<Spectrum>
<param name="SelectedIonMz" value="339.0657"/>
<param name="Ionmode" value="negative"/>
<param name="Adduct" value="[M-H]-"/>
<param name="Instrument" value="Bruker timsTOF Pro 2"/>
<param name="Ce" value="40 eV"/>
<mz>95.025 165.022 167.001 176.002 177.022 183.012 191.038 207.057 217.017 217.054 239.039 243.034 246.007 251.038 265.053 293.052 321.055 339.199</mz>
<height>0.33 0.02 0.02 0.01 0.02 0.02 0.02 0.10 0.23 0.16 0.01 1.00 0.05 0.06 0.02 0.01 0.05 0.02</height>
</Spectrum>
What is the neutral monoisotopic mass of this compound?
340.0727
What's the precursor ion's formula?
C17H12ClN4O2-
Determine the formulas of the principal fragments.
243.034 C13H8ClN2O-; 217.054 C12H10ClN2-; 95.025 C4H3N2O-
What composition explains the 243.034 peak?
C13H8ClN2O-
Mass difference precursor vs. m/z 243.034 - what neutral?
C4H4N2O
Neutral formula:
C17H13ClN4O2
Elucidated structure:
O=C(Nc1ccc(Cl)cc1Nc1ccccc1)c1ccc(=O)[nH]n1
Name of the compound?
N-[4-chloro-2-(phenylamino)phenyl]-6-oxo-1,6-dihydropyridazine-3-carboxamide
